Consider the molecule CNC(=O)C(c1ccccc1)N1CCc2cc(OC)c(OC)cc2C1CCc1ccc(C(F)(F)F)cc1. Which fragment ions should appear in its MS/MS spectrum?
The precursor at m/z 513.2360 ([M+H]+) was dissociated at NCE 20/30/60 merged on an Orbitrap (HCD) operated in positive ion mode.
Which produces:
120.0809 100
190.0994 73
106.0651 64
189.0916 40
177.1027 37
175.0759 32
513.2377 32
365.1611 27
